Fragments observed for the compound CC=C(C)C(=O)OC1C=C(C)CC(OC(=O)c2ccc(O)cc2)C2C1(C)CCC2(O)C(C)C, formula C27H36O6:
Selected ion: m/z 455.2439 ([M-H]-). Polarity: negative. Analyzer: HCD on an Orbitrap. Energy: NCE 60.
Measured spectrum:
strong (>30%): 137.024 [C7H5O3-] 99.045 [C5H7O2-] 93.034 [C6H5O-] 92.026 [C6H4O-]
medium (5-30%): 217.159 [C15H21O-] 136.016 [C7H4O3-] 108.021 [C6H4O2-] 95.014 [C5H3O2-]
weak (<5%): 355.191 [C22H27O4-] 199.149 [C15H19-]
